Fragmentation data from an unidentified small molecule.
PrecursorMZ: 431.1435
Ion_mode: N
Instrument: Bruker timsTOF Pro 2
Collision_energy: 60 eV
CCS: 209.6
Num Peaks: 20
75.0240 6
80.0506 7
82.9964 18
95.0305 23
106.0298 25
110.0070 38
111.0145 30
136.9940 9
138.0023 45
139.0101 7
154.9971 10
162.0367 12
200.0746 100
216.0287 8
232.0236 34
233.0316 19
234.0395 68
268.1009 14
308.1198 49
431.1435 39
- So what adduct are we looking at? [M-H]-
- What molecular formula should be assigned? C22H25FN2O4S
- Proposed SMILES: c1(C(=O)N2CC(C)OC3(CCOCC3)C2)sc(NC(=O)c2cccc(F)c2)cc1C
